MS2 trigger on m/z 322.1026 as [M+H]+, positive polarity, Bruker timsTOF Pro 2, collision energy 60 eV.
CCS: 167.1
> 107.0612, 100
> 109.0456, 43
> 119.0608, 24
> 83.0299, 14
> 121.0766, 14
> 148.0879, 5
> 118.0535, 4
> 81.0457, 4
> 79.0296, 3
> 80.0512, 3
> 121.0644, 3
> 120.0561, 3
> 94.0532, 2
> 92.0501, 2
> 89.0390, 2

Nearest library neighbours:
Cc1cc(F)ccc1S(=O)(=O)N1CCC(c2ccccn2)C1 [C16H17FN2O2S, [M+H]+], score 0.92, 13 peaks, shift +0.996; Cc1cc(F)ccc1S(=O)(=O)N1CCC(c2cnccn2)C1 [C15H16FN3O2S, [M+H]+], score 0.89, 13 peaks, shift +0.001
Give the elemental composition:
C15H16FN3O2S
Report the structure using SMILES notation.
C1C(c2ncccn2)CCN1S(=O)(=O)c1ccc(F)cc1C
